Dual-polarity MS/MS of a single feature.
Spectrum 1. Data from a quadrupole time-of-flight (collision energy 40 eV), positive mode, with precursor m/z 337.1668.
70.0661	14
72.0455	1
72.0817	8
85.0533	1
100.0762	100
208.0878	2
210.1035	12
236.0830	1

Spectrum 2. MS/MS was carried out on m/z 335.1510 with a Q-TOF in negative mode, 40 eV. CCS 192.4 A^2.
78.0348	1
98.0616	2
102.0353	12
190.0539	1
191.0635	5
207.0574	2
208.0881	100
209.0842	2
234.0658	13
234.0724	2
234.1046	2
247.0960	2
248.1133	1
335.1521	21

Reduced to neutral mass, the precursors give 336.1595 from 337.1668 as [M+H]+, 336.1583 from 335.1510 as [M-H]-.
Formula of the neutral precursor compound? C19H20N4O2. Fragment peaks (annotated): from the [M+H]+ precursor, 210.1035 C13H12N3+, 100.0762 C5H10NO+, 72.0817 C4H10N+, 70.0661 C4H8N+. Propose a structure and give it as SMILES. O=C(Nc1ccc(-n2ncc3ccccc32)cc1)C1CN(C)CCO1.
